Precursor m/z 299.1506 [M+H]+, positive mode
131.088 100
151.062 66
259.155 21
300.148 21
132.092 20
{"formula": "C16H18N4O2", "smiles": "c1(C)noc2ncnc(NC(CCCO)c3ccccc3)c12", "instrument": "Bruker timsTOF Pro 2", "collision_energy": "20 eV", "ccs": "245.1"}
